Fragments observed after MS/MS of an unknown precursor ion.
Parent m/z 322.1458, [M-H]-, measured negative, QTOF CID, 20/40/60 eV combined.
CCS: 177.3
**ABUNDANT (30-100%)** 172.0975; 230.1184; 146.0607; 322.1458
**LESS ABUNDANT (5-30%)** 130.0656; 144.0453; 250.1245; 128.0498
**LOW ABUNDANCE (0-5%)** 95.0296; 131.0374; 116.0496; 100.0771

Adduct [M-H]- -> M = 322.1458 + 1.0073 = 323.1531 Da
Elemental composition C17H22FNO4 (-0.6 ppm, RDBE 7), picked from 32 formulas within 10 ppm.
Proposed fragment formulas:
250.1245 C14H17FNO2-, loss of C3H4O2
230.1184 C14H16NO2-, loss of C3H5FO2
172.0975 C8H14NO3-, loss of C9H7FO
146.0607 C9H8NO-, loss of C8H13FO3
144.0453 C9H6NO-, loss of C8H15FO3
130.0656 C9H8N-, loss of C8H13FO4
Each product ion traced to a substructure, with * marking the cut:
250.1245 *N(CC1CCCO1)C(=O)CCc1ccccc1F
230.1184 *c1ccccc1CCC(=O)N(*)CC1CCCO1
172.0975 *N(CCC(=O)O)CC1CCCO1
Verdict: O=C(O)CCN(CC1CCCO1)C(=O)CCc1ccccc1F (formula C17H22FNO4).
